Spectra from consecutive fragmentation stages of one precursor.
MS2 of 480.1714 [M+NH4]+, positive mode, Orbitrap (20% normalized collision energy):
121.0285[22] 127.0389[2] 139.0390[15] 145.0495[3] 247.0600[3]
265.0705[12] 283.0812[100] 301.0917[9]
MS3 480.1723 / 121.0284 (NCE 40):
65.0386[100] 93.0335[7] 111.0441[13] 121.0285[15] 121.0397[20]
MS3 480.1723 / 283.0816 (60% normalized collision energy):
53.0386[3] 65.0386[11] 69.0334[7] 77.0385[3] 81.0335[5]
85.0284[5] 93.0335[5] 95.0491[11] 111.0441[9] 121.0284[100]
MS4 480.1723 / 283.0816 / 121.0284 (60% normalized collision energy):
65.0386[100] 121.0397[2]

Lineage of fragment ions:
C19H30NO13+, minus C12H25NO11 gives C7H5O2+
C19H30NO13+, minus C6H15NO6 gives C13H15O7+, minus C6H10O5 gives C7H5O2+
FORMULA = C19H26O13
SMILES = O=C(OCC1OC(OC2(CO)OC(CO)C(O)C2O)C(O)C(O)C1O)c1ccc(O)cc1
MAIN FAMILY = Bignoniaceae
